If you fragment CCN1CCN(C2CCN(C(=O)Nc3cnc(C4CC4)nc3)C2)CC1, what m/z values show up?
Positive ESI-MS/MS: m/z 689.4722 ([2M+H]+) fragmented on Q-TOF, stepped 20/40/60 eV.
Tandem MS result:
345.240=100 <C18H29N6O+>
184.181=53 <C10H22N3+>
162.067=50 <C8H8N3O+>
CCS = 255.5
